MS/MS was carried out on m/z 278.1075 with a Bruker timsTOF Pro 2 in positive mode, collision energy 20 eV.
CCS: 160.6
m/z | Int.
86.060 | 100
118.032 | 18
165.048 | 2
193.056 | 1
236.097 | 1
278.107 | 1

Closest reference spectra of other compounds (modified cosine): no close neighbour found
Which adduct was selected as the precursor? [M+H]+
What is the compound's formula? C12H15N5OS
Elemental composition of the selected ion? C12H16N5OS+
What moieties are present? amide; thioether; benzene ring
Structure, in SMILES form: CC(=O)NCCSc1nnnn1-c1ccc(C)cc1
Any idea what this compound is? N-(2-{[1-(4-methylphenyl)-1H-1,2,3,4-tetrazol-5-yl]sulfanyl}ethyl)acetamide
